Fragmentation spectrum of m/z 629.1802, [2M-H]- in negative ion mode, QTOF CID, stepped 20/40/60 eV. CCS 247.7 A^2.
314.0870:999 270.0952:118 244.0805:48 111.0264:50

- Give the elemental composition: C17H17NO3S
- Tentative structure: Cc1cc(C(=O)Nc2ccc(C3CC3C(=O)O)cc2)c(C)s1
